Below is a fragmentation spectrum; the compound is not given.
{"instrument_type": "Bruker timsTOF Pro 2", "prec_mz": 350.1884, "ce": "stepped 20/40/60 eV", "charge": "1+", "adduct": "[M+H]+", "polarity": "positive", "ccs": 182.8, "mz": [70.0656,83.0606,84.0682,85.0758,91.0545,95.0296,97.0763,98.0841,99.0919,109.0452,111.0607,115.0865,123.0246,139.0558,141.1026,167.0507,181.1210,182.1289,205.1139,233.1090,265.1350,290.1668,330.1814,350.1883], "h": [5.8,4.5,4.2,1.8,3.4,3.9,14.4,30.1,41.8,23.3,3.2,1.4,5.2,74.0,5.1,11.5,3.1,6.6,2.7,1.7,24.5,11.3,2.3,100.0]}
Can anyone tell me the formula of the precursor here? C18H25FN3O3+
Fragment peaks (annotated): 265.1350 C14H18FN2O2+, 139.0558 C8H8FO+, 109.0452 C7H6F+, 99.0919 C5H11N2+, 98.0841 C5H10N2+
Assign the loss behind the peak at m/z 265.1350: C4H7NO
Candidate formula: C18H24FN3O3
Functional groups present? ester; amide; methoxy; tertiary amine; benzene ring; piperazine; aryl fluoride
What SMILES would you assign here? c1(F)ccc(C(C(=O)OC)N2CCN(CC(=O)NCC=C)CC2)cc1
What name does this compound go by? methyl 2-(4-fluorophenyl)-2-(4-{[(prop-2-en-1-yl)carbamoyl]methyl}piperazin-1-yl)acetate
